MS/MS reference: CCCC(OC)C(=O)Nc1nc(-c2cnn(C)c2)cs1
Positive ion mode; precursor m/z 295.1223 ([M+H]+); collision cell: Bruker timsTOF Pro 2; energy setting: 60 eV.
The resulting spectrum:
**> 30 %** 164.0289 [C7H6N3S+] 149.0045 139.0330 [C6H7N2S+] 138.9968 [C5H3N2OS+] 137.0172 [C6H5N2S+] 124.0094 [C5H4N2S+] 105.0456 95.0606
Collision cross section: 172.0
